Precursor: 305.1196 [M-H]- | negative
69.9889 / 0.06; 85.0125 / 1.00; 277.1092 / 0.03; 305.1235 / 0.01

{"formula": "C13H18N6OS", "groups": "amide", "smiles": "s1nnc(CC)c1C(=O)NCc1nnc2n1CCCCC2", "instrument": "Bruker timsTOF Pro 2", "collision_energy": "20 eV", "ccs": "172.4"}
